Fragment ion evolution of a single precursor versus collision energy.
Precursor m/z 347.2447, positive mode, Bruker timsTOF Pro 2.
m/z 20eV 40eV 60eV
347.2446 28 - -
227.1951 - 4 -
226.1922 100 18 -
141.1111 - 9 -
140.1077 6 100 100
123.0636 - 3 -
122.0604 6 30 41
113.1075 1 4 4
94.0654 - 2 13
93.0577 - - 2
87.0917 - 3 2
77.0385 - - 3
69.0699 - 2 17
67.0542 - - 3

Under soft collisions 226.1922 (C12H24N3O+) leads; under hard collisions 140.1077 (C8H14NO+) leads.
Question: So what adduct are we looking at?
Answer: [M+H]+
Question: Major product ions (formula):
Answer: 226.1922 C12H24N3O+, 140.1077 C8H14NO+, 122.0604 C7H8NO+, 94.0654 C6H8N+, 69.0699 C5H9+
Question: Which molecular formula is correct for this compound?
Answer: C19H30N4O2
Question: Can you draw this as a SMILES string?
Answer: Cc1cc(C)c(C(=O)N2CCN(CCNC(=O)C3CCCC3)CC2)[nH]1
